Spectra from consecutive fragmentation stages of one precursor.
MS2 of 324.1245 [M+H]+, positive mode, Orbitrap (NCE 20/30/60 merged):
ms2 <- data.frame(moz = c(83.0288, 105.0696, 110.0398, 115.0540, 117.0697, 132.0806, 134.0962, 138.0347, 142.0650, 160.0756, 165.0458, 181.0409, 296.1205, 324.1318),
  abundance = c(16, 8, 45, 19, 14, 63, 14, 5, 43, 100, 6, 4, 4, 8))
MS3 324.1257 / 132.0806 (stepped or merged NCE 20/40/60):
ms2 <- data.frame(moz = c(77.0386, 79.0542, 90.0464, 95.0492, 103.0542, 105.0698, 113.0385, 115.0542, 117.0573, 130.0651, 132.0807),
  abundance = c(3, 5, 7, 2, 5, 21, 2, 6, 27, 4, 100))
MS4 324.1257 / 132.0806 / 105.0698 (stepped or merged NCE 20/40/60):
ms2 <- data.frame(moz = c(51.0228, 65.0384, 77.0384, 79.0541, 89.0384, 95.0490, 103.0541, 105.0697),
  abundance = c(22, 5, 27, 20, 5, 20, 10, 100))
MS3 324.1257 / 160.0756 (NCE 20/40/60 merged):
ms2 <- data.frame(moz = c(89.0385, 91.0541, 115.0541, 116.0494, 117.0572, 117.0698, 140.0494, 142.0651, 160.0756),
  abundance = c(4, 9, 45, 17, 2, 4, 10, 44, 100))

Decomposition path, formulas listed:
C17H15FN5O+, minus C8H5FN4O gives C9H10N+, minus CHN gives C8H9+
C17H15FN5O+, minus C7H5FN4 gives C10H10NO+
1. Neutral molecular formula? C17H14FN5O
2. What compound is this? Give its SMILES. O=C(c1nnn(-c2ccc(F)cc2)n1)N1CCc2ccccc2C1
